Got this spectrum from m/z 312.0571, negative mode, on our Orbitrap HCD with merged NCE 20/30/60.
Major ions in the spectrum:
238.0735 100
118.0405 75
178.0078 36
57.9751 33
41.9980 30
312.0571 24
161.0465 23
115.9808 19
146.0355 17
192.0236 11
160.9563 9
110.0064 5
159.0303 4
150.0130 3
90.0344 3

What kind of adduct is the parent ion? [M-H]-. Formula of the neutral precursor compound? C14H11N5O2S. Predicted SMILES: O=C(CSc1nnc(-c2cccnc2)o1)Nc1ccccn1. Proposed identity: N-(2-pyridinyl)-2-[[5-(3-pyridinyl)-1,3,4-oxadiazol-2-yl]thio]acetamide.
